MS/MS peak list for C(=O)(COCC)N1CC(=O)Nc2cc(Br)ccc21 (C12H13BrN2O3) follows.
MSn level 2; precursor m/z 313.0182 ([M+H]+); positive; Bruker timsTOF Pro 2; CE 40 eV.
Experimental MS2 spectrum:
M/Z	Relative
93.057	8
131.060	22
132.069	100
148.064	19
159.056	38
160.063	67
188.058	26
198.987	27
208.973	12
210.987	28
211.976	9
238.981	7
